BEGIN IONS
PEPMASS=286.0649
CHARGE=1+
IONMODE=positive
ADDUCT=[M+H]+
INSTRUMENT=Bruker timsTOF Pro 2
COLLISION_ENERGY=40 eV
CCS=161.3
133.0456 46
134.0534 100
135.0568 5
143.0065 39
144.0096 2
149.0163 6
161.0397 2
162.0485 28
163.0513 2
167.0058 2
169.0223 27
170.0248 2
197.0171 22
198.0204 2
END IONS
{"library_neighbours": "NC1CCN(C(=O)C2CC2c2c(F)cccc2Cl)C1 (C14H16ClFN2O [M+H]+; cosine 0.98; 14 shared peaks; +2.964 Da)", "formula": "C13H13ClFNO3", "fragments": "197.0171 C10H7ClFO+; 169.0223 C9H7ClF+; 143.0065 C7H5ClF+; 134.0534 C9H7F+; 133.0456 C9H6F+", "rdbe": "7", "smiles": "O=C(O)CCNC(=O)C1CC1c1c(F)cccc1Cl"}
